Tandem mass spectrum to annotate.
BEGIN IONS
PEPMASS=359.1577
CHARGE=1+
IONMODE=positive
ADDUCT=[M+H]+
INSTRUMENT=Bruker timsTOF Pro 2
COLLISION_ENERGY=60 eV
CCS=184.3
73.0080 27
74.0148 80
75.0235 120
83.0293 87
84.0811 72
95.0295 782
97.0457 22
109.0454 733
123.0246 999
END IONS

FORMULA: C20H20F2N2O2
NAME: 4-fluoro-N-{1-[2-(3-fluorophenyl)acetyl]piperidin-4-yl}benzamide
SMILES: O=C(NC1CCN(C(=O)Cc2cccc(F)c2)CC1)c1ccc(F)cc1
